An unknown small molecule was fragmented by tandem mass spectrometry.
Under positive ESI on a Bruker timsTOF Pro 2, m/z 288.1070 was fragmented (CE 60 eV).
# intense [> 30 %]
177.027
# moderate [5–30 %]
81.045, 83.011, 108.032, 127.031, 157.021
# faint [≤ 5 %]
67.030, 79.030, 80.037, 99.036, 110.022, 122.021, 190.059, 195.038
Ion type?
[M+H]+
Precursor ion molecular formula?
C11H13F3N5O+
Assign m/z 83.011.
C2H2F3+
Which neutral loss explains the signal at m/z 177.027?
C5H9N3
MolecularFormula:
C11H12F3N5O
Equivalents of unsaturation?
7
Can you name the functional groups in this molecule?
amide, pyrazole, trifluoromethyl
Identify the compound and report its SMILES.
CN(Cc1cc[nH]n1)C(=O)c1ccn(CC(F)(F)F)n1
